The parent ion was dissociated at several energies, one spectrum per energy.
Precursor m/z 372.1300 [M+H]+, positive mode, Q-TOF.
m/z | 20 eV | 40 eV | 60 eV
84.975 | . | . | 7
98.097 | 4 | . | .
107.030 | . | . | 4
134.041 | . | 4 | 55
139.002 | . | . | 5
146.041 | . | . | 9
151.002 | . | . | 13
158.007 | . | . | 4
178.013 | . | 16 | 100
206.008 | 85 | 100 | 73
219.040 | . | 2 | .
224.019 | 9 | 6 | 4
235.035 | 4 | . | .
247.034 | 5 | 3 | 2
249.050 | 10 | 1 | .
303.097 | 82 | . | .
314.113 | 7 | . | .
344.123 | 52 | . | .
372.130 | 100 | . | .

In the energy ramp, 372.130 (C18H19FN5OS+) starts as the base peak and 178.013 (C9H5FNS+) ends as it.
{"formula": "C18H18FN5OS", "smiles": "O=C(c1csc(-c2ccccc2F)n1)N1CCCC(Cn2ccnn2)C1"}
